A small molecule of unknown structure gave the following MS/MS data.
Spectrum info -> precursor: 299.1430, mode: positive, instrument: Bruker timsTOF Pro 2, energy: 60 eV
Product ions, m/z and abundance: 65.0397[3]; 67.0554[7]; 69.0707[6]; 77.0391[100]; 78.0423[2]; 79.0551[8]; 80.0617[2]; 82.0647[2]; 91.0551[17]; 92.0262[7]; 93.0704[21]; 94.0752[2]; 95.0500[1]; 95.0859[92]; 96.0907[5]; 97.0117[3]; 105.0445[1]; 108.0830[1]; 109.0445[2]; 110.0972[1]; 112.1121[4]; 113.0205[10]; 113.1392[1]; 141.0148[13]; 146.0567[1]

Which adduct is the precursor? [M+H]+
Give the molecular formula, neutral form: C14H22N2O3S
Best-matching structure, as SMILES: COc1ccccc1S(=O)(=O)NC1CCCCC1CN
Any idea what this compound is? N-[2-(aminomethyl)cyclohexyl]-2-methoxybenzene-1-sulfonamide
